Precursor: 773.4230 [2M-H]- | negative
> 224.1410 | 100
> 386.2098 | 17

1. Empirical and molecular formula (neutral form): C21H29N3O4
2. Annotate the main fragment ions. 386.2098 C21H28N3O4-; 224.1410 C11H18N3O2-
3. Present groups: carboxylic acid, amide, urea, benzene ring, piperidine, pyrrolidine
4. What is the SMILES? C(CNC(=O)C1CCN(C(=O)N2CCCC2)CC1)(C(=O)O)c1ccc(C)cc1
5. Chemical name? 2-(4-methylphenyl)-3-{[1-(pyrrolidine-1-carbonyl)piperidin-4-yl]formamido}propanoic acid
6. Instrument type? Bruker timsTOF Pro 2
7. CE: 40 eV
8. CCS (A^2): 281.1
